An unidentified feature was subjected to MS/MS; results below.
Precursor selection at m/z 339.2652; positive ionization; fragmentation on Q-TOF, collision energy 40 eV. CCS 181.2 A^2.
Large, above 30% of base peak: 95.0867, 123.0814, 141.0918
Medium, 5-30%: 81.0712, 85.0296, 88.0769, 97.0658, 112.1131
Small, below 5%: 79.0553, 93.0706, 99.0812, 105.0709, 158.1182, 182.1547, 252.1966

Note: [M+H]+ assumed; M = 339.2652 - 1.0073 = 338.2579 Da.
Exam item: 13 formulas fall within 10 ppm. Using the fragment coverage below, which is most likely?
C12H34N8OS +0.9 ppm, 51%
C19H34N2O3 +2.9 ppm, 100%
C17H31FN6 -4.4 ppm, 32%
C12H31FN8O2 +7.5 ppm, 14%
C24H34O -9.0 ppm, 46%
Evidence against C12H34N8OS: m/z 85.0296 is matched only by C4H5O2+ from C19H34N2O3.
Assigned: C19H34N2O3; ppm error +2.9; rings + double bonds 4.
Reading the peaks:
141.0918 C8H13O2+, loss of C11H22N2O
123.0814 C8H11O+, loss of C11H24N2O2
112.1131 C7H14N+, loss of C12H21NO3
97.0658 C6H9O+, loss of C13H26N2O2
95.0867 C7H11+, loss of C12H24N2O3
88.0769 C4H10NO+, loss of C15H25NO2
81.0712 C6H9+, loss of C13H26N2O3
Rough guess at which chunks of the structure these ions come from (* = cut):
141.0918 *C(=O)CCC1CCCCO1
112.1131 *NC(C)C1(*)CCCC1
97.0658 *CC1CCCCO1
95.0867 *C(C)C1(*)CCCC1
Conclusion: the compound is CC(NC(=O)CCC1CCCCO1)C1(N2CCOCC2)CCCC1, formula C19H34N2O3.
